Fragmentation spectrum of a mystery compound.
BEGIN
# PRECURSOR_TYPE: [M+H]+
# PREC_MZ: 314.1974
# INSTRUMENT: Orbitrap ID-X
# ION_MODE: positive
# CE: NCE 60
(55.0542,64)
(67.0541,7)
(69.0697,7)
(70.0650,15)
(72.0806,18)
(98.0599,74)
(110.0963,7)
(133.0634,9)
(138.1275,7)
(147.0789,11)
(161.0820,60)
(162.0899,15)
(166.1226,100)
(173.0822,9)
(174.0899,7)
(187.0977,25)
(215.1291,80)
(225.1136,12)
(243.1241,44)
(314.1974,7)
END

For [M+H]+ the neutral molecule weighs 314.1974 - 1.0073 = 313.1901.
Even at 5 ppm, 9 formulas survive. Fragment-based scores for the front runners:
C17H23N5O -0.4 ppm, 100%
C16H27NO5 +3.8 ppm, 52%
C14H24FN5O2 -4.1 ppm, 59%
Highest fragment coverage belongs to C17H23N5O, which deviates by -0.4 ppm and has RDBE 9.
Assign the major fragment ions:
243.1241 C13H15N4O+, loss of pyrrolidine (C4H9N)
215.1291 C12H15N4+, loss of C5H9NO
187.0977 C10H11N4+, loss of C7H13NO
166.1226 C10H16NO+, loss of C7H8N4
162.0899 C8H10N4+, loss of C9H14NO
161.0820 C8H9N4+, loss of C9H15NO
98.0599 C5H8NO+, loss of C12H16N4
72.0806 C4H10N+, loss of C13H14N4O
55.0542 C4H7+, loss of C13H17N5O
Final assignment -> 1-{1-methyl-1H-pyrazolo[3,4-b]pyridin-4-yl}-4-(pyrrolidine-1-carbonyl)piperidine, C17H23N5O, Cn1ncc2c(N3CCC(C(=O)N4CCCC4)CC3)ccnc21
